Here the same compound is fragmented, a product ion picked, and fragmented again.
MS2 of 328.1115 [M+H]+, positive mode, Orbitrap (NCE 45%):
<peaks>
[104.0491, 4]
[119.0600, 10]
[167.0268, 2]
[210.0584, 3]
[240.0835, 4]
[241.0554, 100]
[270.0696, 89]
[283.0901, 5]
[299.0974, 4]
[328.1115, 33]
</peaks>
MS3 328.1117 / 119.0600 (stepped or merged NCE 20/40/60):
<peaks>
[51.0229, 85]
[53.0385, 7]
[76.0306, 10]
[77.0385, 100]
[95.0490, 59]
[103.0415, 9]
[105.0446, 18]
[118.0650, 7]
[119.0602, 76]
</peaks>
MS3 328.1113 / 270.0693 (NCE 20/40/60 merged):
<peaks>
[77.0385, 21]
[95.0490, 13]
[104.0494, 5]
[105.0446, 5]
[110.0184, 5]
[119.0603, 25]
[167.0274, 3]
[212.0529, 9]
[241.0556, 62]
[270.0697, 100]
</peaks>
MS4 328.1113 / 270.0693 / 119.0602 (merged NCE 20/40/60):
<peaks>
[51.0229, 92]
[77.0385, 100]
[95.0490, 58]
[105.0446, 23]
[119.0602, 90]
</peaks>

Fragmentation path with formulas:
C17H18N3O2S+, minus C3H6O gives C14H12N3OS+
Question: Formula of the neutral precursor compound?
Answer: C17H17N3O2S
Question: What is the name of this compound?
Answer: 3-amino-6,6-dimethyl-2-phenyl-3,5,6,8-tetrahydro-4H-pyrano[4',3':4,5]thieno[2,3-d]pyrimidin-4-one
Question: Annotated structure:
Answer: CC1(C)Cc2c(sc3nc(-c4ccccc4)n(N)c(=O)c23)CO1
